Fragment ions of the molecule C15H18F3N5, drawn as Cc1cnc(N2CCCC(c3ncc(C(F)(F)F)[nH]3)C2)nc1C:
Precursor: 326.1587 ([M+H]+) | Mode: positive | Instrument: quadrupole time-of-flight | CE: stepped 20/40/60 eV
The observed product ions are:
high, 30-100% | 326.161
mid, 5-30% | 203.080, 183.074, 190.135, 150.103, 124.088
low, 0-5% | 163.064, 136.088, 168.050, 306.154, 187.049, 188.056, 162.104, 107.061, 176.119, 132.069
